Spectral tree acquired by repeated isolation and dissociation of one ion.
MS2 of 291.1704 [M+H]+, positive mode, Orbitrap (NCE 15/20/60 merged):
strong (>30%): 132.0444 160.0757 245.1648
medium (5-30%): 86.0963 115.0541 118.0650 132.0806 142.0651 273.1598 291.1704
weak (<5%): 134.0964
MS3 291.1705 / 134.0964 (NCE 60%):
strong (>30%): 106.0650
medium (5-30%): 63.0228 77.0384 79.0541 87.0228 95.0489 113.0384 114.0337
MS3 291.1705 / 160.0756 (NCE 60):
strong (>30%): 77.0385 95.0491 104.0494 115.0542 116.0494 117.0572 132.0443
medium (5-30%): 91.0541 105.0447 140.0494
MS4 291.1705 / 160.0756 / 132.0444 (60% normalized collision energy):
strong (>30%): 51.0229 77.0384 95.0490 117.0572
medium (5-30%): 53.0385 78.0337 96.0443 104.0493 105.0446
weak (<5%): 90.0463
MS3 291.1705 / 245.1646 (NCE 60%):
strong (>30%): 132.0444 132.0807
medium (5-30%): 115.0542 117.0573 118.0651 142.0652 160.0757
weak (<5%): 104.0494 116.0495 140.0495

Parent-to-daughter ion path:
C16H23N2O3+, minus C7H11NO3 gives C9H12N+
C16H23N2O3+, minus C6H13NO2 gives C10H10NO+, minus C2H4 gives C8H6NO+
C16H23N2O3+, minus CH2O2 gives C15H21N2O+
Proposed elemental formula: C16H22N2O3. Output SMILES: CCC(C)C(NC(=O)N1CCCc2ccccc21)C(=O)O.
